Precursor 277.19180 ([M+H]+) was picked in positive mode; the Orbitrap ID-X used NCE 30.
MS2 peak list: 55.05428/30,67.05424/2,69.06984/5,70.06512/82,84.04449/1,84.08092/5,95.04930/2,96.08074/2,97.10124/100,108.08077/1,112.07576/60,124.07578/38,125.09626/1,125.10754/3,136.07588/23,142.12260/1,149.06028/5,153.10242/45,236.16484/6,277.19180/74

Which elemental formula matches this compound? C16H24N2O2. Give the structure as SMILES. C1CCCCCC1C(=O)N1CCCC1c1cc(C)no1.
